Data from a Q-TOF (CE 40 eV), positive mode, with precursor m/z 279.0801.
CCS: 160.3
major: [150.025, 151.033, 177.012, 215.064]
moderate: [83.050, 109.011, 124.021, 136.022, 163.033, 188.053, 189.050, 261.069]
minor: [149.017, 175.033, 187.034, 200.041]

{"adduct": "[M+H]+", "formula": "C13H14N2O3S", "smiles": "O=C(O)C1CC(O)C(Nc2nc3ccccc3s2)C1", "name": "3-[(1,3-benzothiazol-2-yl)amino]-4-hydroxycyclopentane-1-carboxylic acid"}
